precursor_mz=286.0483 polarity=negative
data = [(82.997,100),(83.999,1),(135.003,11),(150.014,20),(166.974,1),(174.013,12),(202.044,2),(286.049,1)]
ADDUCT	[M-H]-
NEUTRAL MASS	287.0551
FORMULA	C14H13N3S2
RDBE	10
GROUPS	thiophene; pyrimidine
SMILES	c1csc(C(Nc2ncnc3sccc23)C2CC2)c1
INSTRUMENT	Bruker timsTOF Pro 2
COLLISION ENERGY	40 eV
CCS	165.6
